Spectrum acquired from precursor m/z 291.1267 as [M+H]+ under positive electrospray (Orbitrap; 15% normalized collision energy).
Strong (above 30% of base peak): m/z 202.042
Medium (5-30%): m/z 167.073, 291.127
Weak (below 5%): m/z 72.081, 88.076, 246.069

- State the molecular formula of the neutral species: C16H19ClN2O
- Annotated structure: CN(C)CCOC(c1ccc(Cl)cc1)c1ccccn1
- Identify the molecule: carbinoxamine
